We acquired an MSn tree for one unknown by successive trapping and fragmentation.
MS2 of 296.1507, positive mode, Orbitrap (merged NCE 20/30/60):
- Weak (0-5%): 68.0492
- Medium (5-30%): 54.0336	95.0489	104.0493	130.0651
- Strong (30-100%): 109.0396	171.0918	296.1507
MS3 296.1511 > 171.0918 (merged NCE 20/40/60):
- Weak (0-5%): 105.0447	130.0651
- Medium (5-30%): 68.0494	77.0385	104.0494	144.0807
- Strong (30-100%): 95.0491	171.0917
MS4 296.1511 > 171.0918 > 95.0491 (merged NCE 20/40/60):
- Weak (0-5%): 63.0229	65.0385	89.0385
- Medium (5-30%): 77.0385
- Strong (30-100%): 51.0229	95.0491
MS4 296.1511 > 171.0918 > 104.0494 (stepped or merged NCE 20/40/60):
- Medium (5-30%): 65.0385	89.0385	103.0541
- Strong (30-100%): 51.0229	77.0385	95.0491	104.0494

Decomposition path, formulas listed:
C16H18N5O+ -(C5H7N3O)-> C11H11N2+
Q: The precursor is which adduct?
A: [M+H]+
Q: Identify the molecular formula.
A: C16H17N5O
Q: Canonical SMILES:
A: Cn1nccc1C(=O)NCCc1cnn(-c2ccccc2)c1
